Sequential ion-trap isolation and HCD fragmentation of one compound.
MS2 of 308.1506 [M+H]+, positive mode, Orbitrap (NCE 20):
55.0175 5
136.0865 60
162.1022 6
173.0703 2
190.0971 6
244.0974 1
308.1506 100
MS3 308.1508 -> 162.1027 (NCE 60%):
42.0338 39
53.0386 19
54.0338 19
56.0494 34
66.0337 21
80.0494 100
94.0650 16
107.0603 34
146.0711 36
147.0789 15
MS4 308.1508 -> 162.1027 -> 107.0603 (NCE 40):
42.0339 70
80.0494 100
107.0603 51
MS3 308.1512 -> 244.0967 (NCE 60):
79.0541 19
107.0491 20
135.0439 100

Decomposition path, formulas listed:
C17H18N5O+ -(C8H6N2O)-> C9H12N3+ -(C3H5N)-> C6H7N2+
Based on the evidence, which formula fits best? C17H17N5O. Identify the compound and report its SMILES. Cc1cnc(C)c(N2CC(c3nc(-c4ccccc4)no3)C2)n1.
